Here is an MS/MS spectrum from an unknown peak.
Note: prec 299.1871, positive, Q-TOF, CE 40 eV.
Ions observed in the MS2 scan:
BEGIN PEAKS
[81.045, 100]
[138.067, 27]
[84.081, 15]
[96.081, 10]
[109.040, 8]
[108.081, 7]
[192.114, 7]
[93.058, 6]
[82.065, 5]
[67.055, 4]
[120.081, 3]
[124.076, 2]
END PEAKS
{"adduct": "[M+H]+", "fragments": "138.067 C6H8N3O+, 109.040 C5H5N2O+, 96.081 C6H10N+, 84.081 C5H10N+, 81.045 C4H5N2+", "formula": "C17H22N4O", "rdbe": "9", "groups": "amide, aniline nitrogen, benzene ring, piperidine, pyrazole", "smiles": "CN(c1ccccc1)C1CCN(C(=O)Cn2cccn2)CC1"}
